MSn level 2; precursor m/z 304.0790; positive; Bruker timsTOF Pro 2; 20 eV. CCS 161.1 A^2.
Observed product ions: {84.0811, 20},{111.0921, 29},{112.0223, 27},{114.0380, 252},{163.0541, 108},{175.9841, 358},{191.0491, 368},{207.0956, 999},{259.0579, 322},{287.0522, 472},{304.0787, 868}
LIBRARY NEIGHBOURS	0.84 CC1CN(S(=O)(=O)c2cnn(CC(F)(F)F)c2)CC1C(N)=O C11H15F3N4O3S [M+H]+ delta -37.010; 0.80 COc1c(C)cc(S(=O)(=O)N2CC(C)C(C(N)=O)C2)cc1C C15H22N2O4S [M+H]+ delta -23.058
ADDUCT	[M+H]+
FORMULA	C11H17N3O3S2
NEUTRAL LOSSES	H3N (ammonia) to 287.0522, CH3NO (formamide (or NH3 + CO)) to 259.0579
NAME	(3S,4S)-1-[(2,4-dimethyl-1,3-thiazol-5-yl)sulfonyl]-4-methylpyrrolidine-3-carboxamide
SMILES	Cc1nc(C)c(S(=O)(=O)N2CC(C)C(C(N)=O)C2)s1
